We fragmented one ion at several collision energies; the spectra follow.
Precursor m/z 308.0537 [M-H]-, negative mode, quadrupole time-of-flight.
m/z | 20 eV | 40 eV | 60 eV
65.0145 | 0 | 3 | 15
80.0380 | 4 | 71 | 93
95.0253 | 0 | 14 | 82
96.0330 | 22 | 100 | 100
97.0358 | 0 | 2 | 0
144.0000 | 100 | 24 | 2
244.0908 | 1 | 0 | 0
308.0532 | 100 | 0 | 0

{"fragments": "144.0000 C4H4N2O2S-; 80.0380 C4H4N2-; 65.0145 C3HN2-", "formula": "C13H15N3O2S2", "smiles": "Cc1ncc(S(=O)(=O)N2c3ccccc3SCC2C)[nH]1"}
